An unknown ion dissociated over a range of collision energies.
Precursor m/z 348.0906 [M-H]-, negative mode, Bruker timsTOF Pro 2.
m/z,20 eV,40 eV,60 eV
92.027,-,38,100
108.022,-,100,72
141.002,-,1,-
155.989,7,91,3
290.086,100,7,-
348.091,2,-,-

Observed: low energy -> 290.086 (C15H16NO3S-) base peak; high energy -> 92.027 (C6H4O-) base peak.
Assign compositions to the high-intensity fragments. 290.086 C15H16NO3S-, 155.989 C6H4O3S-, 92.027 C6H4O-. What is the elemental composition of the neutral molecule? C17H19NO5S. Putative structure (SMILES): Cc1ccc(C)c(N(C)S(=O)(=O)c2ccc(OCC(=O)O)cc2)c1.
